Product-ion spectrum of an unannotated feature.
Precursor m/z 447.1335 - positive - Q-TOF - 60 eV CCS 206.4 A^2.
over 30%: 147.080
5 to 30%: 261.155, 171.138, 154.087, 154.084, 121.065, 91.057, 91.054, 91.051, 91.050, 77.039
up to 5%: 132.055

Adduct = [M+Na]+
Formula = C21H23F3N2O2S
Smiles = CC(C)c1ccc(C(=O)Nc2sccc2C(=O)N2CCCC(C(F)(F)F)C2)cc1
